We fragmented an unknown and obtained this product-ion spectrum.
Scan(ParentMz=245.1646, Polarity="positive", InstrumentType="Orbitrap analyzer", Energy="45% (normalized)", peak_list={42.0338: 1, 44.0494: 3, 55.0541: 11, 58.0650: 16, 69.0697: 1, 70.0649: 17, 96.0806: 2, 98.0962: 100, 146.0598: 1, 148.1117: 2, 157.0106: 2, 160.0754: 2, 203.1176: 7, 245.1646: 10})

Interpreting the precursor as [M+H]+ gives M = 245.1646 - 1.0073, i.e. 244.1573 Da.
Only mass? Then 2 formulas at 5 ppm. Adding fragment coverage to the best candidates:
C15H20N2O -1.0 ppm, 99%
C10H20F4N2 +4.3 ppm, 12%
Checked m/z 160.0754 again - fits C10H10NO+ under C15H20N2O, nothing fits under C10H20F4N2.
Given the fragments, C15H20N2O is the most plausible formula (-1.0 ppm; RDBE 7).
So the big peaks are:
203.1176 C12H15N2O+, loss of C3H6
98.0962 C6H12N+, loss of C9H9NO
70.0649 C4H8N+, loss of C11H13NO
58.0650 C3H8N+, loss of C12H13NO
55.0541 C4H7+, loss of C11H14N2O
Fragment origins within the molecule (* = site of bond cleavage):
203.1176 *CN1CC2CC(C1)c1cccc(=O)n1C2
98.0962 *CN(C*)CCC=C
70.0649 *N(*)CCC=C
55.0541 *CCC=C
Answer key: Rhombifoline (C15H20N2O); SMILES C=CCCN1CC2CC(C1)c1cccc(=O)n1C2
